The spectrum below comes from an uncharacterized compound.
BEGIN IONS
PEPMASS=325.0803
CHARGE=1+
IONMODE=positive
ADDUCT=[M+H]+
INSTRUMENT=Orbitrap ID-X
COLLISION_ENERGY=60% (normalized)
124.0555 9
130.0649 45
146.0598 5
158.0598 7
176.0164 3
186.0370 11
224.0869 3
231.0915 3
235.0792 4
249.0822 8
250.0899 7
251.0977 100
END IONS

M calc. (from [M+H]+): 325.0803 - 1.0073 = 324.0730 Da
Of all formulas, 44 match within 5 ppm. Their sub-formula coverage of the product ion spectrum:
C8H11F3N8OS +0.5 ppm, 100%
C18H13FN2OS -0.7 ppm, 100%
C11H10F2N8S +4.0 ppm, 92%
C8H11F3N8OS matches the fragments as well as C18H13FN2OS; still, the formula is C18H13FN2OS (-0.7 ppm, RDBE 13).
The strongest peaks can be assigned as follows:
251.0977 C16H12FN2+, loss of C2H2OS
249.0822 C16H10FN2+, loss of C2H4OS
186.0370 C11H8NS+, loss of C7H6FNO
130.0649 C9H8N+, loss of C9H6FNOS
124.0555 C7H7FN+, loss of C11H7NOS
Structural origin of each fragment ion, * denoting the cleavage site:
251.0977 *C(c1ccc2ccccc2n1)N(*)c1ccc(F)cc1
249.0822 *C(c1ccc2ccccc2n1)N(*)c1ccc(F)cc1
186.0370 *CSC(*)c1ccc2ccccc2n1
130.0649 *c1ccc2ccccc2n1
What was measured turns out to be O=C1CSC(c2ccc3ccccc3n2)N1c1ccc(F)cc1, i.e. C18H13FN2OS.
